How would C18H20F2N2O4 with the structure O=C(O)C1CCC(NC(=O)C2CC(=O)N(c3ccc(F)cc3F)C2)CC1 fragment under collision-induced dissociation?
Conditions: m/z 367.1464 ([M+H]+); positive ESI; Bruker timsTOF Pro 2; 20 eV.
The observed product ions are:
100.040 (27, C4H6NO2+), 142.047 (357, C7H6F2N+), 180.103 (124), 226.108 (130, C11H16NO4+), 241.079 (307, C11H11F2N2O2+), 321.141 (999, C17H19F2N2O2+), 349.137 (298, C18H19F2N2O3+), 367.147 (482, C18H21F2N2O4+)
